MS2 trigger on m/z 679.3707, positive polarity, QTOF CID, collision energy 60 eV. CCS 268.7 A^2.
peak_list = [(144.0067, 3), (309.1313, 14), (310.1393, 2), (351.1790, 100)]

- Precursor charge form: [2M+Na]+
- So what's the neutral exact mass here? 328.1899
- What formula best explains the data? C18H24N4O2
- Give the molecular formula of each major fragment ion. 351.1790 C18H24N4NaO2+; 144.0067 C6H3NNaO2+
- Anyone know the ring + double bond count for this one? 9
- Functional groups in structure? amide; pyridine; piperidine; pyrazole
- Structure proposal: CC(C)Oc1ccc(C(=O)N2CCCCC2Cn2cccn2)cn1
- Assigned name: 2-(propan-2-yloxy)-5-{2-[(1H-pyrazol-1-yl)methyl]piperidine-1-carbonyl}pyridine
